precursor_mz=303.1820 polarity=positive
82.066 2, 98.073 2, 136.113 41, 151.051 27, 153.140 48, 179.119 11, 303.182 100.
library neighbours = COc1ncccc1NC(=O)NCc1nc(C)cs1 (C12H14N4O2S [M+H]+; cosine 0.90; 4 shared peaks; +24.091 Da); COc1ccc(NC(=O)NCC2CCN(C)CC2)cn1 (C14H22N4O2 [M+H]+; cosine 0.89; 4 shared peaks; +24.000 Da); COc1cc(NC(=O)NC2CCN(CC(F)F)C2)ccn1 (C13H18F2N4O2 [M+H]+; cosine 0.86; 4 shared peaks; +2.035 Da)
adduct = [M+H]+
neutral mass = 302.1743
candidate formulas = C9H22N10S (-0.8 ppm), C16H22N4O2 (+1.5 ppm), C13H26ClF3N2 (+3.5 ppm); 16 CHNOPSFCl formulas within 10 ppm
formula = C16H22N4O2
fragments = 153.140 C9H17N2+; 151.051 C7H7N2O2+; 136.113 C9H14N+
name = 1-[1-(but-3-yn-1-yl)piperidin-4-yl]-3-(6-methoxypyridin-3-yl)urea
smiles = C#CCCN1CCC(NC(=O)Nc2ccc(OC)nc2)CC1
instrument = Bruker timsTOF Pro 2
collision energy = 20 eV
ccs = 177.2
